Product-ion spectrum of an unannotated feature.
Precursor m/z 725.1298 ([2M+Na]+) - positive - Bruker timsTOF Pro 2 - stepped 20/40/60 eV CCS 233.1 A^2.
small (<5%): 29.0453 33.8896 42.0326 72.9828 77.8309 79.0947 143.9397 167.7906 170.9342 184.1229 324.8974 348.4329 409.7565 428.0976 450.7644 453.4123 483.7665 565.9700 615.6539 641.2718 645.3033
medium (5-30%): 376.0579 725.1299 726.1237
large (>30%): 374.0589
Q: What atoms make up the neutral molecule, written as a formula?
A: C17H18ClNO3S
Q: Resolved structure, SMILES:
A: O=C(Cc1csc2ccc(Cl)cc12)N1CCOCC12CCOC2
